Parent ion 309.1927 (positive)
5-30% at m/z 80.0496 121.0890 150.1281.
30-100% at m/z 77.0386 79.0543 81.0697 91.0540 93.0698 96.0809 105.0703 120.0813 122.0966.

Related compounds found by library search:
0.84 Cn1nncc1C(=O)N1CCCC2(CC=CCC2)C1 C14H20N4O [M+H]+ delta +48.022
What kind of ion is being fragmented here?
[M+H]+
Neutral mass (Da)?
308.1848
Possible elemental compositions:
C12H25FN4O4 (-1.8 ppm), C15H24N4O3 (+1.9 ppm), C13H26F2N4S (+2.6 ppm), C15H32O2S2 (+3.4 ppm), C15H24F4N2 (-6.9 ppm); 15 CHNOPSFCl formulas within 10 ppm
State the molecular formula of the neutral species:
C15H24N4O3
Which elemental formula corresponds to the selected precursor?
C15H25N4O3+
What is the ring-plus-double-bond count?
6
Identify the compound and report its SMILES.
Cc1nonc1CNC(=O)N1CCCC(CC2CCOC2)C1
Which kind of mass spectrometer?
Bruker timsTOF Pro 2
Which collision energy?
60 eV
Collision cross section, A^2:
168.6
